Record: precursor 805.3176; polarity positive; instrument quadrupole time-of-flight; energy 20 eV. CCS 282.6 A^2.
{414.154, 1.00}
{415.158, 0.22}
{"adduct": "[2M+Na]+", "neutral_mass": "391.1644", "formula": "C21H21N5O3", "precursor_ion": "C42H42N10NaO6+", "fragments": "414.154 C21H21N5NaO3+"}
